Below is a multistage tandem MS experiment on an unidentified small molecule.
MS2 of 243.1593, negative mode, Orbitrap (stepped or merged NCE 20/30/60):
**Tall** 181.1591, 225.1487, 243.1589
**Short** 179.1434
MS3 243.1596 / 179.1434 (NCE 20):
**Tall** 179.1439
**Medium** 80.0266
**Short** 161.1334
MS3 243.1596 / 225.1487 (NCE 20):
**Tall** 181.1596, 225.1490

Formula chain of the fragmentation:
C13H23O4-, minus CH4O3 gives C12H19O-
C13H23O4-, minus H2O gives C13H21O3-
1. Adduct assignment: [M-H]-
2. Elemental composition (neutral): C13H24O4
3. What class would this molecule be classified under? Lipids and lipid-like molecules > Fatty Acyls > Fatty acids and conjugates
4. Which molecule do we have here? Tridecanedioic acid
5. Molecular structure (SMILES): O=C(O)CCCCCCCCCCCC(=O)O
